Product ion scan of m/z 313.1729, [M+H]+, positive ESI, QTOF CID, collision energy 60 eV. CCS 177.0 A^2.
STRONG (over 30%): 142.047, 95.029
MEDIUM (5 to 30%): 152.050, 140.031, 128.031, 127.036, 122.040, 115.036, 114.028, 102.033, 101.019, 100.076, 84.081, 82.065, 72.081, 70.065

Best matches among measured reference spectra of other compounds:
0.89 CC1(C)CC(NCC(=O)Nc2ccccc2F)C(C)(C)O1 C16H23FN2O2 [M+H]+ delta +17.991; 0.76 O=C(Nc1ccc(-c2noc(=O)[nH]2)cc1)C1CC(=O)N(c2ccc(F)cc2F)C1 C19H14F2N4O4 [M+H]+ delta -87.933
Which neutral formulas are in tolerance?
C19H24N2S (-1.3 ppm), C16H22F2N2O2 (+2.2 ppm), C16H25FN2OS (-4.9 ppm), C13H26F2N2O2S (-8.6 ppm); 26 CHNOPSFCl formulas within 10 ppm
What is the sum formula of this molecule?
C16H22F2N2O2
Which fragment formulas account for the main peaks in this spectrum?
142.047 C7H6F2N+; 95.029 C6H4F+; 72.081 C4H10N+
Annotated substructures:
amide, secondary amine, benzene ring, aryl fluoride
SMILES:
C1(C)(C)OC(C)(C)CC1NCC(=O)Nc1cc(F)ccc1F
